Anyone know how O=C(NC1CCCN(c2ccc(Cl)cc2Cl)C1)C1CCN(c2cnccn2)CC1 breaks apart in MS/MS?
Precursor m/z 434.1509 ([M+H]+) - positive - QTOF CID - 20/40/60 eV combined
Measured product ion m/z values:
m/z 108.056/19%(C5H6N3+) 134.072/5%(C7H8N3+) 162.103/17%(C9H12N3+) 171.972/8%(C7H4Cl2N+) 172.088/4%(C10H10N3+) 173.988/5%(C7H6Cl2N+) 190.098/27% 200.003/5%(C9H8Cl2N+) 228.035/43%(C11H12Cl2N+) 273.172/6% 434.152/100%(C21H26Cl2N5O+).
